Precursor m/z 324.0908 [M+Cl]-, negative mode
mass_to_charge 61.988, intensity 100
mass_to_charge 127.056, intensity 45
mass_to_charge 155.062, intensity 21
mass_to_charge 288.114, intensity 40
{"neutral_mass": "289.1215", "candidate_formulas": "C10H16F5N3O (+0.2 ppm), C18H15N3O (-0.4 ppm), C10H17ClFN7 (-1.4 ppm), C12H20ClF4N (-2.2 ppm); 13 CHNOPSFCl formulas within 5 ppm", "formula": "C18H15N3O", "fragments": "288.114 C18H14N3O-; 155.062 C10H7N2-", "smiles": "c1ccc(-c2cc(C(=O)NCc3ccccc3)cnn2)cc1", "instrument": "Orbitrap ID-X, MSn scans merged into one pseudo-MS2", "collision_energy": "stepped or merged NCE 15/20/40/60"}
